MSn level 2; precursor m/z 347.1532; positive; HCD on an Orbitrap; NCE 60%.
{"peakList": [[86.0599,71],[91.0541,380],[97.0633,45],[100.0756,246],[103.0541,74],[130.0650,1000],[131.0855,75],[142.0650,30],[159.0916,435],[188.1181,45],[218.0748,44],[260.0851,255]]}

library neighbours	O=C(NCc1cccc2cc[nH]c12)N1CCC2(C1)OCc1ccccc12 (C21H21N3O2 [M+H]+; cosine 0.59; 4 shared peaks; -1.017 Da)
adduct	[M+H]+
formula	C17H22N4O2S
smiles	Cn1c(CCc2ccccc2)nnc1SCC(=O)N1CCOCC1
